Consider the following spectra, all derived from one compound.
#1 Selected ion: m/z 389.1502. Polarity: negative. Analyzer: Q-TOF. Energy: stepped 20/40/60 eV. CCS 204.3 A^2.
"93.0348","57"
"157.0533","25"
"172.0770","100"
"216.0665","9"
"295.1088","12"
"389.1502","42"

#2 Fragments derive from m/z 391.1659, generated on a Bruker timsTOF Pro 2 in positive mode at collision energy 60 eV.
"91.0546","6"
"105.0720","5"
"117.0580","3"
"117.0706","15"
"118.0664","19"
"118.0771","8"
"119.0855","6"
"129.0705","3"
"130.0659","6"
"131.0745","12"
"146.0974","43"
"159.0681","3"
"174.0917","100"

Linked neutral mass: 390.1575 from 389.1502 as [M-H]-, 390.1586 from 391.1659 as [M+H]+
1. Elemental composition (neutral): C23H22N2O4
2. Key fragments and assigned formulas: from the [M+H]+ precursor, 174.0917 C11H12NO+; 146.0974 C10H12N+; 131.0745 C9H9N+; 118.0664 C8H8N+; 117.0706 C9H9+
3. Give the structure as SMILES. c1ccc(OCc2ccoc2C(=O)NC(C)c2ccc3c(c2)CC(=O)N3C)cc1
